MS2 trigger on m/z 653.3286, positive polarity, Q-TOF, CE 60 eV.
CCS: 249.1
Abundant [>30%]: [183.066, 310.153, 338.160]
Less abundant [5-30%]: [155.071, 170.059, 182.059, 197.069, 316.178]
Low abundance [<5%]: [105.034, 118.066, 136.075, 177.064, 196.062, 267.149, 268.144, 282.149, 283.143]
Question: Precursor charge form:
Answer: [2M+Na]+
Question: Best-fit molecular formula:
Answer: C16H21N5O2
Question: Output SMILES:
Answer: CN(Cc1nnn(CCC2CCCO2)n1)C(=O)c1ccccc1
